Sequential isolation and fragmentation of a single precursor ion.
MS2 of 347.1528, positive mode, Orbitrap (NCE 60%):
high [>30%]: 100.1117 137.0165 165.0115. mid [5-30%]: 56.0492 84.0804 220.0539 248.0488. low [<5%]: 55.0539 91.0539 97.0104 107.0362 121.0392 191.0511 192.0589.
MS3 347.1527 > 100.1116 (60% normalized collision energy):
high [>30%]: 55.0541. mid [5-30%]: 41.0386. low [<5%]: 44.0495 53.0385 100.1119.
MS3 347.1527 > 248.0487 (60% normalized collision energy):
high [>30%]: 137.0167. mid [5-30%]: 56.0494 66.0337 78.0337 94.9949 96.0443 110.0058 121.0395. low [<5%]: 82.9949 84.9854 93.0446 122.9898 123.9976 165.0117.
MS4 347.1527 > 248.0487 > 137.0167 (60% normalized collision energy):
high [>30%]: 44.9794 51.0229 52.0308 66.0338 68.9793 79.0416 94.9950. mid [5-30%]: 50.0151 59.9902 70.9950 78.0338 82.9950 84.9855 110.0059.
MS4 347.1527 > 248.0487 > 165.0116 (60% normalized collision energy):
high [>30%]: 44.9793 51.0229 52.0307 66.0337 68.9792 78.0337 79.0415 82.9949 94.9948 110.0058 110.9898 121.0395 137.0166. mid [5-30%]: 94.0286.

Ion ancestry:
C17H23N4O2S+ -(C11H9N3O2S)-> C6H14N+
C17H23N4O2S+ -(C6H13N)-> C11H10N3O2S+ -(C5H5NO2)-> C6H5N2S+
C17H23N4O2S+ -(C6H13N)-> C11H10N3O2S+ -(C4H5NO)-> C7H5N2OS+
adduct: [M+H]+
formula: C17H22N4O2S
smiles: CCc1nc2sc(C(c3ccco3)N3CCCC(C)C3)c(O)n2n1
